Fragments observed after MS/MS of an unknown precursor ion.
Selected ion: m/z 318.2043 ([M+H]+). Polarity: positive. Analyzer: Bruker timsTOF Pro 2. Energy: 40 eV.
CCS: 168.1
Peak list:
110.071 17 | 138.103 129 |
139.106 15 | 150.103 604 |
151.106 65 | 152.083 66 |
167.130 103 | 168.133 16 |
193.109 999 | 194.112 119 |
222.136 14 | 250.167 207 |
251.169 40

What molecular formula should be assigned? C15H23N7O. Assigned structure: N(CCCn1ccnc1)C(=O)N1CCCC(c2nncn2C)C1.
